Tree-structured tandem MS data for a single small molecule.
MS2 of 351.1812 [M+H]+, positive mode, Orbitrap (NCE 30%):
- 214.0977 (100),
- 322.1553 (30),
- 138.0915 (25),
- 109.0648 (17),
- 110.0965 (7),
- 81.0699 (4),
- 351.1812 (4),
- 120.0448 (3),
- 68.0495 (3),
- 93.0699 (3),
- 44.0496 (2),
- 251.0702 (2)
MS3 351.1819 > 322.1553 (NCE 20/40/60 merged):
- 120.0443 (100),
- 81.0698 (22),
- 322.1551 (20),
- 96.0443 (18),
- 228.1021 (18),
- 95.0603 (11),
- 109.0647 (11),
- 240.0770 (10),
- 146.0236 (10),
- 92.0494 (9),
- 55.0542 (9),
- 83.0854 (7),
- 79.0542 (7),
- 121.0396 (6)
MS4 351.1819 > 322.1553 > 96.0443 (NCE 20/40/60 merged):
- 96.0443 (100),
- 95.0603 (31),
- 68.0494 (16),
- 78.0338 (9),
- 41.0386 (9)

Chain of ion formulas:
C20H23N4O2+ -(CH3N)-> C19H20N3O2+ -(C14H14N2O)-> C5H6NO+
Question: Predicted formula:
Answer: C20H22N4O2
Question: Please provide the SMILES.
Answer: c1cc(NC(=O)C2CC23CCNCC3)ccc1C(=O)Nc1cccnc1
